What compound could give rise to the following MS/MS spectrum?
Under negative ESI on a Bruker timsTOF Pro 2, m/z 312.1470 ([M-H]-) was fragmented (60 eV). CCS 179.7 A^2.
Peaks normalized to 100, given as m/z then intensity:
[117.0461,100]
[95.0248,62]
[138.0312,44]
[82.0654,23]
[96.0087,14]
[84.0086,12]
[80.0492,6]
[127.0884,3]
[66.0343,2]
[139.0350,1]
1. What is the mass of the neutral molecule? 313.1539
2. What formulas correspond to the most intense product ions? 138.0312 C5H4N3O2-, 117.0461 C7H5N2-, 82.0654 C5H8N-
3. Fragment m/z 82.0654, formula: C5H8N-
4. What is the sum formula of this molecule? C16H19N5O2
5. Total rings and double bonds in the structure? 10
6. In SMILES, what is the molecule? C(C(C)C)C(C(N)=O)c1nc(Cn2cnc3ccccc32)no1
